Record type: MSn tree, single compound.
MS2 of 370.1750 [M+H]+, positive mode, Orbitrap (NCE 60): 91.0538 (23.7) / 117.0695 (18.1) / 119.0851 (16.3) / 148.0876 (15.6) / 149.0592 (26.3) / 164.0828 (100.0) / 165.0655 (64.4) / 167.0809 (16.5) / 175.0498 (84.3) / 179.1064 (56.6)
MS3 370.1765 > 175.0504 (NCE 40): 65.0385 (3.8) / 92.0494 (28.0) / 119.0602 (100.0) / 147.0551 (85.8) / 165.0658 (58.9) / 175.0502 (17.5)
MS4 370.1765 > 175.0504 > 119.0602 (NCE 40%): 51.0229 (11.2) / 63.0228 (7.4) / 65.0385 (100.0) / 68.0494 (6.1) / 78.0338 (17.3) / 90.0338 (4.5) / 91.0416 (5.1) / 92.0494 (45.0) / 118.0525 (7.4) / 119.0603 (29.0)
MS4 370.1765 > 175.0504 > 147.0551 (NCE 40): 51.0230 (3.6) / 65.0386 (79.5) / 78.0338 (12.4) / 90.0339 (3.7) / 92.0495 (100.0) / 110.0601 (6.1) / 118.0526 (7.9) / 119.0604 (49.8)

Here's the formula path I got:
C20H24N3O4+ -(C11H17NO2)-> C9H7N2O2+ -(C2O2)-> C7H7N2+
C20H24N3O4+ -(C11H17NO2)-> C9H7N2O2+ -(CO)-> C8H7N2O+
Which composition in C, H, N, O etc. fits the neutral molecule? C20H23N3O4. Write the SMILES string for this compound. O(C)c1cc(C)c(C(C)NC(=O)c2ccc3[nH]c(=O)n(C)c3c2)cc1OC.
